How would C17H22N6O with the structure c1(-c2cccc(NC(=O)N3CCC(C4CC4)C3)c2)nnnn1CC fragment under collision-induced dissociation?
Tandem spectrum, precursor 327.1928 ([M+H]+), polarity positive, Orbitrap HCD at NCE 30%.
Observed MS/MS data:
44.0496 55
55.0543 119
56.0495 57
67.0542 51
70.0651 77
83.0855 129
84.0808 46
93.0699 25
95.0855 153
112.1121 999
145.0398 70
160.0507 53
173.0711 191
188.0820 128
216.0883 103
256.1447 54
284.1759 95
